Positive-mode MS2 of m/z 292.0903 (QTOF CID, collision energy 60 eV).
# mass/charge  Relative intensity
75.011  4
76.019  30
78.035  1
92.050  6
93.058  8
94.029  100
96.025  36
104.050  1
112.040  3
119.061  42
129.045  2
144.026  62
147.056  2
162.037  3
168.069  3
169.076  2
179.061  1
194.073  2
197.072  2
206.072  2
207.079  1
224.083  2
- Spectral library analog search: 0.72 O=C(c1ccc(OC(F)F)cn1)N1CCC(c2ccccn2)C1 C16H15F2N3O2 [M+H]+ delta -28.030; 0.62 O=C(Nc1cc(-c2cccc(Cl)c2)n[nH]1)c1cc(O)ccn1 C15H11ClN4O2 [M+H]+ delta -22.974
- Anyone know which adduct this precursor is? [M+H]+
- Chemical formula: C14H11F2N3O2
- Which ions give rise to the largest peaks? 144.026 C6H4F2NO+
- Canonical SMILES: O=C(c1ccc(OC(F)F)cn1)N1Cc2cccnc2C1
